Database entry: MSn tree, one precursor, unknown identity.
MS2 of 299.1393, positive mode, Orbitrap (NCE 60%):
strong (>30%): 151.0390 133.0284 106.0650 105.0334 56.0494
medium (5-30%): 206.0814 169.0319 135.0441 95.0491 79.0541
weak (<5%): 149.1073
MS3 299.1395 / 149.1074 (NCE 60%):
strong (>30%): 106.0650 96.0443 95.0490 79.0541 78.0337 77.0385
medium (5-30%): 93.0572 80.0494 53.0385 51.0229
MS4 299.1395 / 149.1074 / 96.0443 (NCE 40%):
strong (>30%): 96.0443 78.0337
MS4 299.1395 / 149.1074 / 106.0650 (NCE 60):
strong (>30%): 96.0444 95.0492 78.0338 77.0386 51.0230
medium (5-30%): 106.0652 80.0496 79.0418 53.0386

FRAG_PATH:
C17H19N2O3+, minus C8H6O3 gives C9H13N2+, minus C2H5N gives C7H8N+
{"adduct": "[M+H]+", "formula": "C17H18N2O3", "smiles": "O=C(O)c1cccc2c1OCCN(CCc1cccnc1)C2"}
